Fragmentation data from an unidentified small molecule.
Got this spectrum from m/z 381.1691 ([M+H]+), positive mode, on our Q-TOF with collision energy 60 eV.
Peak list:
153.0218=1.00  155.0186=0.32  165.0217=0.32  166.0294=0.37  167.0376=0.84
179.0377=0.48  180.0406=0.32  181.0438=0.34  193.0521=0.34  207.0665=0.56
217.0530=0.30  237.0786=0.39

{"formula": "C18H25ClN4O3", "smiles": "COC(C)c1noc(CNc2cc(Cl)ccc2N2CCC(CO)CC2)n1"}
